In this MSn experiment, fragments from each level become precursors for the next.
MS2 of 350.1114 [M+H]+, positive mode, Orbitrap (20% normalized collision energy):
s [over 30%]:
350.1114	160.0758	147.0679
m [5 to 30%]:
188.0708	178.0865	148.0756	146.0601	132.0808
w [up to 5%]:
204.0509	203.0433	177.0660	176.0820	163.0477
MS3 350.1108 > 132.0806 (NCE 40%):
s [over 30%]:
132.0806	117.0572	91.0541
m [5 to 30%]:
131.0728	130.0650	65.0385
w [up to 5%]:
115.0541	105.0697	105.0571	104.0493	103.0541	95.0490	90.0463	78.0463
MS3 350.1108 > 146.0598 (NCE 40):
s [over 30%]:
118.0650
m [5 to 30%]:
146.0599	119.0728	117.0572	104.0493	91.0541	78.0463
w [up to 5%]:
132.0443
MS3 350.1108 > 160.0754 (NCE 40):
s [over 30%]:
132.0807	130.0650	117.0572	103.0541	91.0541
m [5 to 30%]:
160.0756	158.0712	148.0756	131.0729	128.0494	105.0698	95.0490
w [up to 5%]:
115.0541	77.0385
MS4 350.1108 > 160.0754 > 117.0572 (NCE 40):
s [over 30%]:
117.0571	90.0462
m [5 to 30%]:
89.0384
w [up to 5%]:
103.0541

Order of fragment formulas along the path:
C17H15F3N3O2+ -(C8H5F3N2O2)-> C9H10N+
C17H15F3N3O2+ -(C8H7F3N2O)-> C9H8NO+
C17H15F3N3O2+ -(C7H5F3N2O)-> C10H10NO+ -(C2H3O)-> C8H7N+
1. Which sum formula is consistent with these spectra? C17H14F3N3O2
2. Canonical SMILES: Cn1ccc2c(OCC(=O)Nc3ccc(C(F)(F)F)nc3)cccc21
3. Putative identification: EiM08-38345
